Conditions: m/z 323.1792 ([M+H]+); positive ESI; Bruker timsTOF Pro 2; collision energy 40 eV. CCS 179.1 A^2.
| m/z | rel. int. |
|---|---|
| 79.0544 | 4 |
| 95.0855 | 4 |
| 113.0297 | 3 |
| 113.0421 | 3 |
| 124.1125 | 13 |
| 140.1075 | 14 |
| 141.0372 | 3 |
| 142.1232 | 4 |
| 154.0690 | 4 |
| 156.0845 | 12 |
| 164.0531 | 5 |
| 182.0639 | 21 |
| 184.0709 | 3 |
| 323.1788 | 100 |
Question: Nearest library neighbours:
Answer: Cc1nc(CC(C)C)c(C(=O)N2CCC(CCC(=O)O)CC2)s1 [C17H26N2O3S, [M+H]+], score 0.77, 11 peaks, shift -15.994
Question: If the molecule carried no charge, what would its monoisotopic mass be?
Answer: 322.1715
Question: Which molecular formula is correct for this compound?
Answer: C17H26N2O2S
Question: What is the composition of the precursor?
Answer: C17H27N2O2S+
Question: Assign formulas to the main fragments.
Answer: 182.0639 C9H12NOS+, 140.1075 C8H14NO+, 124.1125 C8H14N+
Question: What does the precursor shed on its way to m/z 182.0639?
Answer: C8H15NO
Question: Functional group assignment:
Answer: amide, alcohol, piperidine, thiazole
Question: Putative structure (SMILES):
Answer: C1CCC2CN(C(=O)c3sc(C)nc3CC(C)C)CC1C2O
